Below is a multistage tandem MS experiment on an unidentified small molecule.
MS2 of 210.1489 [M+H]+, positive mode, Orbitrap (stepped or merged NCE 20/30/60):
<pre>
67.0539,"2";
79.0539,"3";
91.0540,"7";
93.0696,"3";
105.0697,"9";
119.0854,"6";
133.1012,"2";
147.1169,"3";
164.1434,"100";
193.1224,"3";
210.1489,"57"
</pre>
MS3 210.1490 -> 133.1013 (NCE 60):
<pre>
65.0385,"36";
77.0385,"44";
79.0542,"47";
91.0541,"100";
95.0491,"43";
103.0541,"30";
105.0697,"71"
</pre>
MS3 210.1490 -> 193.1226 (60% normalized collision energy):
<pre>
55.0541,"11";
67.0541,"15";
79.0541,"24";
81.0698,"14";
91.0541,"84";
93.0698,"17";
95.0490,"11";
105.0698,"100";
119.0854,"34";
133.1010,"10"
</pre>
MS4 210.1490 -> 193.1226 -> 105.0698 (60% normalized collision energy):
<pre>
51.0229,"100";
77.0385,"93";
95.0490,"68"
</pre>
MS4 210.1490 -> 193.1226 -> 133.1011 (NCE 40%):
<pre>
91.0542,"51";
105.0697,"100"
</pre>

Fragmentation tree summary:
C12H20NO2+ -(C2H7NO2)-> C10H13+
C12H20NO2+ -(H3N)-> C12H17O2+ -(C2H4O2)-> C10H13+
Q: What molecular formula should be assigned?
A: C12H19NO2
Q: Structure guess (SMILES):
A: NC(C(=O)O)C12CC3CC(CC(C3)C1)C2
